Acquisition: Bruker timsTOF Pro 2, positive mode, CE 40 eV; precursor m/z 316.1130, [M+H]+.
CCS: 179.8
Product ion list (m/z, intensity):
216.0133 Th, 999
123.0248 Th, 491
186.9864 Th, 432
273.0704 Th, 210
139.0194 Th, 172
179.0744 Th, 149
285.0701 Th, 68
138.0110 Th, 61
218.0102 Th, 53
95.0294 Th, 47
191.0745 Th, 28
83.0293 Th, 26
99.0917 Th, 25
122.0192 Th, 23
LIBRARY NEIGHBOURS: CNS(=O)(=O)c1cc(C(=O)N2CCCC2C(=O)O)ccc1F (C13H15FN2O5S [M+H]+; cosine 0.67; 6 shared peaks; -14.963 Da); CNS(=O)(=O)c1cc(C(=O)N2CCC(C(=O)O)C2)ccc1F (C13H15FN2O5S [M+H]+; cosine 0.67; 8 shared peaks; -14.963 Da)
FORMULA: C13H18FN3O3S
PRECURSOR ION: C13H19FN3O3S+
SMILES: c1cc(S(=O)(=O)NC)cc(C(=O)N2CCN(C)CC2)c1F
